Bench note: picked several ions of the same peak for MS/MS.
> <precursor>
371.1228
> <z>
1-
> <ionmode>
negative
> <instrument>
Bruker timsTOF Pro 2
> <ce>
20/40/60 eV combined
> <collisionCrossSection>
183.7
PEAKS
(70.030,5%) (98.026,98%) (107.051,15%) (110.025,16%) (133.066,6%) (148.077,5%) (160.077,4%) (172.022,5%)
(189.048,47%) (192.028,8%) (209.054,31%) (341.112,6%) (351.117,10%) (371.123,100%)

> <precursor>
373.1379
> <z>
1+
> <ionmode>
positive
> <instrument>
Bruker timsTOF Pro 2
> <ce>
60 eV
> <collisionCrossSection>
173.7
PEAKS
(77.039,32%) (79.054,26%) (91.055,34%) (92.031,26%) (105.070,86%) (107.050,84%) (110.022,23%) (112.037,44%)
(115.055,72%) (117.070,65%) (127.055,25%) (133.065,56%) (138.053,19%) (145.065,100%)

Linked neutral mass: 372.1301 from 371.1228 as [M-H]-; 372.1306 from 373.1379 as [M+H]+
Q: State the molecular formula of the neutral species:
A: C17H19F3N2O4
Q: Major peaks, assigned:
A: from the [M-H]- precursor, 351.117 C17H17F2N2O4-; 209.054 C7H8F3N2O2-; 192.028 C7H5F3NO2-; 189.048 C7H7F2N2O2-; 133.066 C9H9O-
Q: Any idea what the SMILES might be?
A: O=C(NC1(CO)COc2ccccc2C1)C1CC(=O)N(CC(F)(F)F)C1
